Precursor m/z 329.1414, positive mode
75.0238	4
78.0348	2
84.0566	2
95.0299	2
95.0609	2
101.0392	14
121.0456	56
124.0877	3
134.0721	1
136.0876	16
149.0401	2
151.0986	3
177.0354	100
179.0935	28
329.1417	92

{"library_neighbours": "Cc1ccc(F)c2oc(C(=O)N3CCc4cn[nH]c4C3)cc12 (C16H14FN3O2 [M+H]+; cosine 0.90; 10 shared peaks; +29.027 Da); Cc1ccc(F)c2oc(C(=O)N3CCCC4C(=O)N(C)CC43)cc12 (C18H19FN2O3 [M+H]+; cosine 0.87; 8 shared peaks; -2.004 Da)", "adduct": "[M+H]+", "candidate_formulas": "C9H19ClF2N8O (+0.9 ppm), C17H17FN4O2 (+1.7 ppm), C11H22ClFN4O4 (+8.4 ppm); 51 CHNOPSFCl formulas within 10 ppm", "formula": "C17H17FN4O2", "groups": "amide, benzene ring, pyrrolidine, furan, aryl fluoride", "name": "3-[1-(7-fluoro-4-methyl-1-benzofuran-2-carbonyl)pyrrolidin-3-yl]-5-methyl-1H-1,2,4-triazole", "smiles": "Cc1nc(C2CCN(C(=O)c3cc4c(C)ccc(F)c4o3)C2)n[nH]1", "instrument": "Bruker timsTOF Pro 2", "collision_energy": "20/40/60 eV combined", "ccs": "179.7"}
